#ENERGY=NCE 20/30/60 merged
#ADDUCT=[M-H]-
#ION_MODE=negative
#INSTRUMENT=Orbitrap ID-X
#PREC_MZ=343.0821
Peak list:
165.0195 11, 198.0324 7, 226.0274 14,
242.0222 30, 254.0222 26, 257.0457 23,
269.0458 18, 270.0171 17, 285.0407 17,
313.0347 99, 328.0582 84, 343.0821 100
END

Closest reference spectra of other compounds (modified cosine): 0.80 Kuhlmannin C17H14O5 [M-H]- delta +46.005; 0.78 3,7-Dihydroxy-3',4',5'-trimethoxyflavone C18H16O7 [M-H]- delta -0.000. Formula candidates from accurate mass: C18H16O7 (-0.7 ppm), C11H19ClF2N4O2S (+2.5 ppm), C11H18F6O3S (+3.8 ppm), C15H16N6S2 (+4.6 ppm); 50 CHNOPSFCl formulas within 5 ppm. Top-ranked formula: C18H16O7. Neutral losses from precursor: CH3 (a methyl radical) to 328.0582. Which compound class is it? Flavonoids. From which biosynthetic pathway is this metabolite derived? Shikimates and Phenylpropanoids / Flavonoids / Flavonols. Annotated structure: COc1cc(O)c2c(=O)c(OC)c(-c3ccc(OC)c(O)c3)oc2c1. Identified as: Ayanin. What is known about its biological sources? Melicope semecarpifolia, Kaempferia parviflora and 5 more.
